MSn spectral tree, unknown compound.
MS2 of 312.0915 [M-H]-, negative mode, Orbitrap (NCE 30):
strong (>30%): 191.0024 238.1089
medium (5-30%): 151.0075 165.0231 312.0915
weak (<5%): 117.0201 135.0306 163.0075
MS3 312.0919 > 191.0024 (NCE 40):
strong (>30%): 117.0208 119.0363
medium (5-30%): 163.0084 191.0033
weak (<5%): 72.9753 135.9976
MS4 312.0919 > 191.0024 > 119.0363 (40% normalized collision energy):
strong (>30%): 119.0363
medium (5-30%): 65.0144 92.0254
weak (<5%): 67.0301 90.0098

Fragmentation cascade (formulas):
C15H14N5OS- -(C8H11N)-> C7H3N4OS- -(C2OS)-> C5H3N4-
Question: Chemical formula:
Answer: C15H15N5OS
Question: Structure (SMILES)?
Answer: Cc1cccc(C)c1NC(=O)CSc1ncnc2nc[nH]c12
